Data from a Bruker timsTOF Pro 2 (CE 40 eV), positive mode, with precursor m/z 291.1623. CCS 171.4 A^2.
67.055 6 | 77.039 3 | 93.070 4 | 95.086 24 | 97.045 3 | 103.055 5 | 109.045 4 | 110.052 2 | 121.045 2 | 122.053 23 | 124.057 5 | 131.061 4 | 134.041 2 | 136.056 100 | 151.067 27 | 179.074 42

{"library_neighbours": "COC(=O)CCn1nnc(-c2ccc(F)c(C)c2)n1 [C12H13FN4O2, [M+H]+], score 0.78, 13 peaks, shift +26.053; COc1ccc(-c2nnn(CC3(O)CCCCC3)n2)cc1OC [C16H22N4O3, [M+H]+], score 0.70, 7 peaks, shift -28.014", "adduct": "[M+H]+", "neutral_mass": "290.1543", "formula": "C15H19FN4O", "precursor_ion": "C15H20FN4O+", "fragments": "179.074 C8H8FN4+; 95.086 C7H11+; 67.055 C5H7+", "rdbe": "8", "groups": "alcohol; benzene ring; aryl fluoride", "smiles": "Cc1cc(-c2nnn(CC3(O)CCCCC3)n2)ccc1F"}
